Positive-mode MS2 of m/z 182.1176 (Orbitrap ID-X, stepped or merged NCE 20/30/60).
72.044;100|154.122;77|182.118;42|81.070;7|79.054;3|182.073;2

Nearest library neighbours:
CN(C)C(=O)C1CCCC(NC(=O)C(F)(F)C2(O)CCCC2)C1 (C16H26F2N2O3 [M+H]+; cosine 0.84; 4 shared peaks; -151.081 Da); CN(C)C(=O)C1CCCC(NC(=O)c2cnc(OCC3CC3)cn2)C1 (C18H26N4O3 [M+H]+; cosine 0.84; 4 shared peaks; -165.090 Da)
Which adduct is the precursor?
[M+H-H2O]+
Which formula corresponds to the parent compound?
C10H17NO3
PRECURSOR_FORMULA:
C10H16NO2+
What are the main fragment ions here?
154.122 C9H16NO+, 81.070 C6H9+, 79.054 C6H7+, 72.044 C3H6NO+
Neutral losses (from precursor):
CO (carbon monoxide) to 154.122
Unsaturation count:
3
In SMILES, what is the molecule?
CN(C)C(=O)C1CCC(C(=O)O)CC1
